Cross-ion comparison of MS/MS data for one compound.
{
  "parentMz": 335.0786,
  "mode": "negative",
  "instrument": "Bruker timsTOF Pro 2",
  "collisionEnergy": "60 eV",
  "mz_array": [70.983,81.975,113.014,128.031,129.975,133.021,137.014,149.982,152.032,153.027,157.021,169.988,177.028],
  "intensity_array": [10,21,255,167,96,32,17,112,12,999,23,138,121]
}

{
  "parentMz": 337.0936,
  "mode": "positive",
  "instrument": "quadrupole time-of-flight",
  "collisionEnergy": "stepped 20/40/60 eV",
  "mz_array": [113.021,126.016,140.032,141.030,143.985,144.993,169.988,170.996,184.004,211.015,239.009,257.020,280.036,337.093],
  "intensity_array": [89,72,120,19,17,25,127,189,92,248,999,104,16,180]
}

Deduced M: 336.0859 from 335.0786 as [M-H]-; 336.0863 from 337.0936 as [M+H]+.
1. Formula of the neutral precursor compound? C15H14F2N4OS
2. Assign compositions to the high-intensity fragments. from the [M-H]- precursor, 128.031 C6H4F2N-
3. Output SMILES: CCN(CCC#N)C(=O)c1csc(Nc2cc(F)cc(F)c2)n1
